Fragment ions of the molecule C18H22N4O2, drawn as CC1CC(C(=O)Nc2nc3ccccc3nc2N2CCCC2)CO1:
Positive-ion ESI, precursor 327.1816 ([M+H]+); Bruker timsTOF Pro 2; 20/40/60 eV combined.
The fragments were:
high (> 30 %):
327.182 [C18H23N4O2+]; 215.130 [C12H15N4+]
mid (5–30 %):
146.072 [C8H8N3+]; 129.046 [C8H5N2+]; 198.103 [C12H12N3+]
low (≤ 5 %):
119.061; 83.051 [C5H7O+]; 258.125 [C14H16N3O2+]; 172.051 [C9H6N3O+]; 213.114 [C12H13N4+]; 113.061 [C6H9O2+]
CCS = 180.0
